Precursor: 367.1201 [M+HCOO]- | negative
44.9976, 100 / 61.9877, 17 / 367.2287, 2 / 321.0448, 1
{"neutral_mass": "322.1212", "formula": "C13H18N6O2S", "smiles": "Cc1nccn1-c1ccc(N2CCN(S(C)(=O)=O)CC2)nn1", "instrument": "Orbitrap ID-X", "collision_energy": "NCE 20%"}
